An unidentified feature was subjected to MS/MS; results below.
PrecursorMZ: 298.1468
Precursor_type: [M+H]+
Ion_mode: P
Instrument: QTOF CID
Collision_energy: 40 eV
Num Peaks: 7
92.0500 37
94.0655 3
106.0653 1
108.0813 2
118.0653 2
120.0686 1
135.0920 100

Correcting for [M+H]+, the parent compound comes out at 298.1468 - 1.0073 = 297.1395 Da.
Mass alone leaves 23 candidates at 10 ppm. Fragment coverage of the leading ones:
C16H16FN5 +1.9 ppm, 100%
C13H17F2N5O -2.0 ppm, 100%
C15H21ClFN3 -4.3 ppm, 100%
C11H19N7OS +7.9 ppm, 100%
C13H20FN5S -9.5 ppm, 100%
Coverage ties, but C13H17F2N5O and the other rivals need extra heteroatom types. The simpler C16H16FN5 is right (+1.9 ppm; RDBE 11).
Fragment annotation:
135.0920 C8H11N2+, loss of C8H6FN3
92.0500 C6H6N+, loss of C10H11FN4
Assign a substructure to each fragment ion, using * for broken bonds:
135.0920 *Cc1cccnc1N(C)C
92.0500 *Cc1cccnc1*
With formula C16H16FN5, the structure that explains the spectrum is CN(C)c1ncccc1CNc1ncnc2c(F)cccc12.
